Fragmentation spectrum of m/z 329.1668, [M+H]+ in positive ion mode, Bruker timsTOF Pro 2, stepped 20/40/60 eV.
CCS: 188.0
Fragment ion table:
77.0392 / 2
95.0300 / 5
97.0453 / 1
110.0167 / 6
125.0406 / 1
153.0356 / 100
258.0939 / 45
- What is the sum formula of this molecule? C19H21FN2O2
- Candidate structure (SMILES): COc1ccc(C(=O)Nc2ccc(CN3CCCC3)cc2)c(F)c1
